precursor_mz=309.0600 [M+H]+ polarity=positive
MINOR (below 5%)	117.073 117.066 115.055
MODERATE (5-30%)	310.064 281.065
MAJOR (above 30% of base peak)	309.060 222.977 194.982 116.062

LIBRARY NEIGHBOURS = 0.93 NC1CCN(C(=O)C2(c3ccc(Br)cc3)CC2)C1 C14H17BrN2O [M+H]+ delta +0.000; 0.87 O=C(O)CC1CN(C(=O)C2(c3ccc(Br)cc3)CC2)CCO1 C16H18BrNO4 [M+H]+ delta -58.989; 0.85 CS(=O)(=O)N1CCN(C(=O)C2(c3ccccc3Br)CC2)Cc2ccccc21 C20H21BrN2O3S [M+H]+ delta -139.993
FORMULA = C14H17BrN2O
GROUPS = amide; primary amine; benzene ring; pyrrolidine; aryl bromide
SMILES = C1(C(=O)N2CCC(N)C2)(c2cccc(Br)c2)CC1
INSTRUMENT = Bruker timsTOF Pro 2
COLLISION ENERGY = 20 eV
CCS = 161.1
